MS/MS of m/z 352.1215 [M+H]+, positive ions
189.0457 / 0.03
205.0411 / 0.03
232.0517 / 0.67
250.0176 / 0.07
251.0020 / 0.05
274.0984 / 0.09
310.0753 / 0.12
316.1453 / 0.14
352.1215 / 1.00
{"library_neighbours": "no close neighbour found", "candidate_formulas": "C15H15F2N5O3 (-0.2 ppm), C17H21NO5S (+0.5 ppm), C17H19ClFN3O2 (-2.2 ppm), C10H15F6N5O2 (+3.5 ppm), C18H23ClNO2P (-3.6 ppm); 41 CHNOPSFCl formulas within 5 ppm", "formula": "C17H19ClFN3O2", "fragments": "316.1453 C17H19FN3O2+; 310.0753 C14H14ClFN3O2+; 232.0517 C11H7FN3O2+", "neutral_losses": "ClH (hydrogen chloride) to 316.1453; C3H6 (propene) to 310.0753", "smiles": "CC(C)N(C(=O)c1cc(F)ccc1Oc1cncnc1Cl)C(C)C", "instrument": "Orbitrap ID-X", "collision_energy": "20% (normalized)"}
